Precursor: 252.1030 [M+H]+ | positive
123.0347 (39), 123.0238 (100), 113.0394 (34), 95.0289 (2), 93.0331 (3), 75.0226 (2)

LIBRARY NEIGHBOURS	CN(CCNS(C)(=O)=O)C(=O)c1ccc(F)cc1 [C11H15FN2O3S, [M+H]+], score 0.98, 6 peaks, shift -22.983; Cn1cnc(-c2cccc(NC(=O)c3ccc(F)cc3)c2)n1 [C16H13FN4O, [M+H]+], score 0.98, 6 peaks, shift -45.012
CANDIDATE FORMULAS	C13H14FNO3 (-0.2 ppm), C10H19Cl2N3 (+0.5 ppm), C7H15FN5O2P (+3.9 ppm); 10 CHNOPSFCl formulas within 5 ppm
FORMULA	C13H14FNO3
PRECURSOR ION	C13H15FNO3+
FRAGMENTS	123.0238 C7H4FO+
SMILES	O=C(O)C1CCN(C(=O)c2ccc(F)cc2)CC1
NAME	1-(4-fluorobenzoyl)piperidine-4-carboxylic acid
INSTRUMENT	Orbitrap ID-X
COLLISION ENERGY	NCE 60%
